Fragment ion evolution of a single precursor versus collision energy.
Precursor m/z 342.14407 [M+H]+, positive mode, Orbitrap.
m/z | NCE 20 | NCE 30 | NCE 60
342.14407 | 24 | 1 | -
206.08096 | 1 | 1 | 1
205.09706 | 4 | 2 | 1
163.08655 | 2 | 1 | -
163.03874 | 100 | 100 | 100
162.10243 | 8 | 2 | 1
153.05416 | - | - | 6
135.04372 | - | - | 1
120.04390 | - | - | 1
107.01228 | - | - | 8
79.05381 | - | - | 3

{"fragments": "163.03874 C9H7O3+", "formula": "C18H19N3O4", "smiles": "Cc1ccc(C(=O)NCCNC(=O)c2ccc3c(c2)OCCO3)cn1", "name": "N-{2-[(2,3-dihydro-1,4-benzodioxin-6-ylcarbonyl)amino]ethyl}-6-methylpyridine-3-carboxamide"}
